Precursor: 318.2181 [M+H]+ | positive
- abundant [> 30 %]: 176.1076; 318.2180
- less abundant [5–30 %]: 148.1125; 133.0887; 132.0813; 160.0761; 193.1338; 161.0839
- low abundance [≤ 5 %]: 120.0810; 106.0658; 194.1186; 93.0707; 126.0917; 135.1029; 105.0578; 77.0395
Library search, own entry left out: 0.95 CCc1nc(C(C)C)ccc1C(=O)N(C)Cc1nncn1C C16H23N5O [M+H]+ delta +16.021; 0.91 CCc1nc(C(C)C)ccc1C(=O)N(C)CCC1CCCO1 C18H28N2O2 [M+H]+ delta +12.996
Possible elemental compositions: C18H27N3O2 (+1.6 ppm), C16H32NO3P (-3.6 ppm), C13H27F4N3O (+5.7 ppm), C16H26F3N3 (+9.3 ppm), C13H25F2N7 (-9.9 ppm); 12 CHNOPSFCl formulas within 10 ppm
From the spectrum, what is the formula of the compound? C18H27N3O2
For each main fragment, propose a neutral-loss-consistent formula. 176.1076 C11H14NO+; 160.0761 C10H10NO+; 148.1125 C10H14N+; 133.0887 C9H11N+; 132.0813 C9H10N+
Give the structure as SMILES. CCc1nc(C(C)C)ccc1C(=O)NC1CCC(=O)NC1(C)C
MS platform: Bruker timsTOF Pro 2
Collision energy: 20/40/60 eV combined
Collision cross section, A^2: 185.7
